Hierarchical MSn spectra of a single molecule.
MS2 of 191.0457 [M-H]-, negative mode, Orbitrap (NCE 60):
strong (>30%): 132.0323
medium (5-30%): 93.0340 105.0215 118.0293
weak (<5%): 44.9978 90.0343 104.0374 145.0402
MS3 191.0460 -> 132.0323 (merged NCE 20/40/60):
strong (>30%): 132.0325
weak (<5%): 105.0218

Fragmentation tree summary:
C9H7N2O3- -(C2H3O2)-> C7H4N2O-
Which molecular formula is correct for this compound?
C9H8N2O3
Any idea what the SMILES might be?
c1(C(=O)O)cc(O)c2c(cnn2C)c1
